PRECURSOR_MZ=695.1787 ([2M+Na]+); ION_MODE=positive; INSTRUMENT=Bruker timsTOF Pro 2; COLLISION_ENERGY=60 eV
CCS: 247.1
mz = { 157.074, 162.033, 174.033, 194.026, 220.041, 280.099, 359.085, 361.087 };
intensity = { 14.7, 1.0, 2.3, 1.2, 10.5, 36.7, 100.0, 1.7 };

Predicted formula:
C16H17FN2O3S
Structure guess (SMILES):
CC(NC(=O)c1ccc(F)cc1)c1ccccc1NS(C)(=O)=O
